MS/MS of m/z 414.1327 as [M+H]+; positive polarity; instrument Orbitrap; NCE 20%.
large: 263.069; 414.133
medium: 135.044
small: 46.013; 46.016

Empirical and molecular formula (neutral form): C20H20ClN5O3
Identify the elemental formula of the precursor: C20H21ClN5O3+
Q: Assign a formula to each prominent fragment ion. 263.069 C12H12ClN4O+; 135.044 C8H7O2+
double_bond_equivalents: 13
Deduced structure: O=C(NCc1ccc2c(c1)OCO2)C1CCCN(c2nnc3c(Cl)cccn23)C1
Annotated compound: N-[(2H-1,3-BENZODIOXOL-5-YL)METHYL]-1-{8-CHLORO-[1,2,4]TRIAZOLO[4,3-A]PYRIDIN-3-YL}PIPERIDINE-3-CARBOXAMIDE
